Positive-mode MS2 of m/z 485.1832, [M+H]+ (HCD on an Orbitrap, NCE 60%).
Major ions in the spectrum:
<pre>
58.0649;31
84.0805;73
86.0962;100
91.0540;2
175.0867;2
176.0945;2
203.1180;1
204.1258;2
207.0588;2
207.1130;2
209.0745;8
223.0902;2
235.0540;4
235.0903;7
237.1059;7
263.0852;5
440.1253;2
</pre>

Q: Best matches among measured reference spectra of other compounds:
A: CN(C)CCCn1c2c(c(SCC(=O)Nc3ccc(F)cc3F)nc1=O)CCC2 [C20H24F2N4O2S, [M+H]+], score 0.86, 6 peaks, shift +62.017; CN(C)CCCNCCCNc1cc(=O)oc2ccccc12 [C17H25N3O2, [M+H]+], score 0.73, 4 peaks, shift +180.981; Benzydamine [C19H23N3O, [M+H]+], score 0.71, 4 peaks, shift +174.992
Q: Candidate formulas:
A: C22H27F3N4O3S (+0.7 ppm), C27H30ClFN2OS (+1.6 ppm), C14H31F2N4O10P (+2.8 ppm), C22H25ClN8O3 (+4.4 ppm); 165 CHNOPSFCl formulas within 5 ppm
Q: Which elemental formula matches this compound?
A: C22H27F3N4O3S
Q: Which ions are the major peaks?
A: 86.0962 C5H12N+, 84.0805 C5H10N+, 58.0649 C3H8N+
Q: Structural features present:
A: amide; tertiary amine; thioether; benzene ring; pyrimidine; trifluoromethyl
Q: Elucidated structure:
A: c1cc(NC(=O)CSc2nc(=O)n(CCCN(C)C)c3c2CCCC3)ccc1OC(F)(F)F
